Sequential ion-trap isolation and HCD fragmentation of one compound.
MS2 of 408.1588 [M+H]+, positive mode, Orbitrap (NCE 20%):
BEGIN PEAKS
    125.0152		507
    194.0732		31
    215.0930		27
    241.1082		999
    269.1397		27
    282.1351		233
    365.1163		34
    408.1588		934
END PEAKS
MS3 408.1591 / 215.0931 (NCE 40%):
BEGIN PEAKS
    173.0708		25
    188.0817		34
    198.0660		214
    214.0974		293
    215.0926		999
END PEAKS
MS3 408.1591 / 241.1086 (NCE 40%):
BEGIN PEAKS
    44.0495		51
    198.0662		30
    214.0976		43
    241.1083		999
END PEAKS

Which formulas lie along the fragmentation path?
C22H23ClN5O+, minus C11H12ClN gives C11H11N4O+
C22H23ClN5O+, minus C9H10ClN gives C13H13N4O+
1. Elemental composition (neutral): C22H22ClN5O
2. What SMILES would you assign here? N1(c2ncnc3c2oc2nc(C)cc(C)c23)CCN(Cc2ccc(Cl)cc2)CC1
